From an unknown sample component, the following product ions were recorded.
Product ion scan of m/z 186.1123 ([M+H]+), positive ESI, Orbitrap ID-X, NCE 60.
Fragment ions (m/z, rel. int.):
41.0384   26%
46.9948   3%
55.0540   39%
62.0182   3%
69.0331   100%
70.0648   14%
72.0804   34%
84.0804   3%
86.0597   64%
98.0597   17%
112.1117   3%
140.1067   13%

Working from [M+H]+: M = 186.1123 - 1.0073 = 185.1050 Da.
Only C9H15NO3 is consistent with the accurate mass at 5 ppm (-0.9 ppm, RDBE 3).
Fragment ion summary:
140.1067 C8H14NO+, loss of formic acid (or H2O + CO) (CH2O2)
112.1117 C7H14N+, loss of C2H2O3
98.0597 C5H8NO+, loss of C4H8O2
86.0597 C4H8NO+, loss of C5H8O2
72.0804 C4H10N+, loss of C5H6O3; valine immonium
70.0648 C4H8N+, loss of C5H8O3; pyrrolinium (proline/pyrrolidine immonium)
69.0331 C4H5O+, loss of C5H11NO2
55.0540 C4H7+, loss of C5H9NO3
41.0384 C3H5+, loss of C6H11NO3
Here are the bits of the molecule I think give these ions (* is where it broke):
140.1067 *C(C(C)C)N1CCCC1=O
98.0597 *C(*)N1CCCC1=O
86.0597 *N1CCCC1=O
69.0331 *CCCC(*)=O
The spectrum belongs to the C9H15NO3 compound N1(C(C(=O)O)C(C)C)CCCC1=O.
